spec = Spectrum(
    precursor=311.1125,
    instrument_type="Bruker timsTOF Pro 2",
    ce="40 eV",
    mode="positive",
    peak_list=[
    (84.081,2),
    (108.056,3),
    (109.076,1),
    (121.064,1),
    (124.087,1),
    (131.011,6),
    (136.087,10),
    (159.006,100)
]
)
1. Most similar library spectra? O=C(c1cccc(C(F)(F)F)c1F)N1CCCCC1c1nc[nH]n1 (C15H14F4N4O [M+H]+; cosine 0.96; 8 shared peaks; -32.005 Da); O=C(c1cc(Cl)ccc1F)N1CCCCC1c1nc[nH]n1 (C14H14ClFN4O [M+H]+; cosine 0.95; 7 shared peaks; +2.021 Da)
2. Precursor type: [M+H]+
3. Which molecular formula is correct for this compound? C14H13F3N4O
4. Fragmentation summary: 159.006 C7H2F3O+; 136.087 C7H10N3+; 131.011 C6H2F3+
5. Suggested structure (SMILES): O=C(c1ccc(F)c(F)c1F)N1CCCCC1c1nc[nH]n1
